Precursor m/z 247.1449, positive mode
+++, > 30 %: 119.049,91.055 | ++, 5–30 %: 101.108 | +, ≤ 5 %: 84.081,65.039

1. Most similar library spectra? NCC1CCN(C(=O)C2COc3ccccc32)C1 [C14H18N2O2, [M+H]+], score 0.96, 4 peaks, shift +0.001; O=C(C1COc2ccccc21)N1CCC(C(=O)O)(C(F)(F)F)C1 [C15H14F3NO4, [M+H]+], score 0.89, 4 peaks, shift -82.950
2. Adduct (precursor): [M+H]+
3. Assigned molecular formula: C14H18N2O2
4. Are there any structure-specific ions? 91.055 = benzyl/tropylium
5. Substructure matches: amide, secondary amine, benzene ring, piperazine
6. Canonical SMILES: c1cccc2c1C(C(=O)N1CCNCC1C)CO2
7. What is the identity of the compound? 1-(2,3-dihydro-1-benzofuran-3-carbonyl)-2-methylpiperazine
8. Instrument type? Bruker timsTOF Pro 2
9. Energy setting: 40 eV
